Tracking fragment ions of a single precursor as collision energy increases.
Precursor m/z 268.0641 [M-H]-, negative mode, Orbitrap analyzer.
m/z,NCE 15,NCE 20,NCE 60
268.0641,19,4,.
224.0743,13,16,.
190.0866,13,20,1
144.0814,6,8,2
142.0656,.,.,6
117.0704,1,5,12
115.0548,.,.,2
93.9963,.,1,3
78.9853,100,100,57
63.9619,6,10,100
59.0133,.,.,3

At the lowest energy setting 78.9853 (CH3O2S-) is the base peak; at the highest, 63.9619 (O2S-) is.
Assign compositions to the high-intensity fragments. 224.0743 C11H14NO2S-; 190.0866 C11H12NO2-; 117.0704 C9H9-; 78.9853 CH3O2S-; 63.9619 O2S-. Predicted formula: C12H15NO4S. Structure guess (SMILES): S(C)(=O)(=O)N1CCc2ccccc2C1CC(=O)O.
